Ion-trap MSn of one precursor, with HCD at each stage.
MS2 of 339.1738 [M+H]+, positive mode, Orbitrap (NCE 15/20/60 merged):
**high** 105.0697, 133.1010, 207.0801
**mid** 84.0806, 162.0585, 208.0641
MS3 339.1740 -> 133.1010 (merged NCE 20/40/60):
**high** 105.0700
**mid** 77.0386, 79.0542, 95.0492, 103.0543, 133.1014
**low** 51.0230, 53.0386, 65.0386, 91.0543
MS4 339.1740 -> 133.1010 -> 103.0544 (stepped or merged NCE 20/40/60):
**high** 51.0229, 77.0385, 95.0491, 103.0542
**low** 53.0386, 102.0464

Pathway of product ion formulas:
C17H27N2O3S+ -(C7H14N2O3S)-> C10H13+ -(C2H6)-> C8H7+
FORMULA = C17H26N2O3S
SMILES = CCC(NC(=O)C1CCCN(S(C)(=O)=O)C1)c1ccc(C)cc1
